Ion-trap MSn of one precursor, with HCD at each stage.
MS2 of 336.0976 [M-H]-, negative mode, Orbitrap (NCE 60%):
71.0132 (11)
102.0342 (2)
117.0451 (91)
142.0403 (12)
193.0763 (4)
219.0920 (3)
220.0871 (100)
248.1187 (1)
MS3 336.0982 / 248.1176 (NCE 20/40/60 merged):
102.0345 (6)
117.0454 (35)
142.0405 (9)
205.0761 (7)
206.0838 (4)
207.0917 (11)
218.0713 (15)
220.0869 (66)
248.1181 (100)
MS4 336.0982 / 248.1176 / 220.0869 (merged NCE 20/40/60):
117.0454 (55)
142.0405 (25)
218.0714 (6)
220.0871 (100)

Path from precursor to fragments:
C18H14N3O4-, minus C2O4 gives C16H14N3-, minus C2H4 gives C14H10N3-
FORMULA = C18H15N3O4
SMILES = O=C(O)CC(Nc1nc(-c2ccccc2)nc2ccccc12)C(=O)O
